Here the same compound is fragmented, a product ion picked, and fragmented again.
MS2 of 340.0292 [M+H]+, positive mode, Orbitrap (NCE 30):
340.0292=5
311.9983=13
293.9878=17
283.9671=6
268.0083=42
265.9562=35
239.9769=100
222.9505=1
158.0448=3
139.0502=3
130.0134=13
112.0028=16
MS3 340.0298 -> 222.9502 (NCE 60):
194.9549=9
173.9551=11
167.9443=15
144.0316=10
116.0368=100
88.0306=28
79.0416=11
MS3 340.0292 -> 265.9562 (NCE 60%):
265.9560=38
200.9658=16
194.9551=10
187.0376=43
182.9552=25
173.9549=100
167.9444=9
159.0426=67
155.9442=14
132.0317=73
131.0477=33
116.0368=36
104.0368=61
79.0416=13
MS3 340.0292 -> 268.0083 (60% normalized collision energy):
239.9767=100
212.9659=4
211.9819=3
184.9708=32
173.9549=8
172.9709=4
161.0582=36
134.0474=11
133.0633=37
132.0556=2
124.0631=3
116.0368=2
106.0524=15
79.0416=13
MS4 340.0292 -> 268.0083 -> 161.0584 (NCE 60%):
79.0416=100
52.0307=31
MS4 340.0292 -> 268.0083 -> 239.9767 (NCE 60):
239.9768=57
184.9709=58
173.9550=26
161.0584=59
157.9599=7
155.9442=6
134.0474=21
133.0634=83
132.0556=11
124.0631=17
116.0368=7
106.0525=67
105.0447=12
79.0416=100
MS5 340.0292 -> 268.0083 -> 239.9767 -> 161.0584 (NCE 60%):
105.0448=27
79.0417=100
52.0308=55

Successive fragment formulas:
C13H15BrN3O3+ -(C4H10O)-> C9H5BrN3O2+
C13H15BrN3O3+ -(C3H4O2)-> C10H11BrN3O+ -(C2H4)-> C8H7BrN3O+
- Formula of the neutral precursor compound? C13H14BrN3O3
- Candidate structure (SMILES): CCOc1nc(C(=O)N(CC)c2ccc(Br)cn2)co1
